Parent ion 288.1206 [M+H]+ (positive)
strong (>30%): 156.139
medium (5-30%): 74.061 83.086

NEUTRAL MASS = 287.1126
FORMULA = C12H21N3OS2
FRAGMENTS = 156.139 C9H18NO+; 83.086 C6H11+; 74.061 C3H8NO+
SMILES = CSc1nnc(CN(CCO)C2CCCCC2)s1
INSTRUMENT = Bruker timsTOF Pro 2
COLLISION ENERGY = 20/40/60 eV combined
CCS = 169.0
